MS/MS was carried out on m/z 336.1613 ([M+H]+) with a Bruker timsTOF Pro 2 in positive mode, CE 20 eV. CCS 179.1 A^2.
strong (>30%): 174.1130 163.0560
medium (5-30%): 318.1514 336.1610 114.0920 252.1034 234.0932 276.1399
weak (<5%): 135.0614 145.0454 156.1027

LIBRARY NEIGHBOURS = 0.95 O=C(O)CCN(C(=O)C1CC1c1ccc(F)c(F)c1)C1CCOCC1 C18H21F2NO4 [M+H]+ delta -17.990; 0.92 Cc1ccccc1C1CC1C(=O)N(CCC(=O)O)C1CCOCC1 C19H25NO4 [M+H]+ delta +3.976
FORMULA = C18H22FNO4
PRECURSOR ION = C18H23FNO4+
FRAGMENTS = 318.1514 C18H21FNO3+; 276.1399 C16H19FNO2+; 252.1034 C13H15FNO3+; 234.0932 C13H13FNO2+; 174.1130 C8H16NO3+; 163.0560 C10H8FO+; 135.0614 C9H8F+; 114.0920 C6H12NO+
RDBE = 8
SMILES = O=C(O)CCN(C(=O)C1CC1c1cccc(F)c1)C1CCOCC1
